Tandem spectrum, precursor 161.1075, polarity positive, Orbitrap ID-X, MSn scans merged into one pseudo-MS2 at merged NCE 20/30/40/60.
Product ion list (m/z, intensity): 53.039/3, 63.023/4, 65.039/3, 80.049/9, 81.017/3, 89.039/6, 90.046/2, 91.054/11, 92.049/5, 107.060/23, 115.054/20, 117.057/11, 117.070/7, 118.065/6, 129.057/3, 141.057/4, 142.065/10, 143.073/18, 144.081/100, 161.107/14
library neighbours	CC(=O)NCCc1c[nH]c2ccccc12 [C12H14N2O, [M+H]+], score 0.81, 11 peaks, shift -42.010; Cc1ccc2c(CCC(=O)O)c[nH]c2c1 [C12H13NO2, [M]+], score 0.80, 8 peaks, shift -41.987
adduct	[M+H]+
candidate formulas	C10H12N2 (+1.1 ppm)
formula	C10H12N2
rdbe	6
name	Anatabine
smiles	C1=CCC(c2cccnc2)NC1
reported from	Nicotiana tabacum, Nicotiana alata, among others
